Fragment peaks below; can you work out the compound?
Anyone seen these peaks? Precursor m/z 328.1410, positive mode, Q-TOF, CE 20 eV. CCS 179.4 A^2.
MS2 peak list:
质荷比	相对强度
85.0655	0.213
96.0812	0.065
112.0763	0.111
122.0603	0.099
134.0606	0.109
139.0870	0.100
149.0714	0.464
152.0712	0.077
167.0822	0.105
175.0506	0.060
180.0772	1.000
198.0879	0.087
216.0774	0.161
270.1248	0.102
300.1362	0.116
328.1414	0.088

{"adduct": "[M+H]+", "formula": "C16H17N5O3", "smiles": "COc1ccccc1-c1noc(-c2cn(CC3(C)COC3)nn2)n1"}
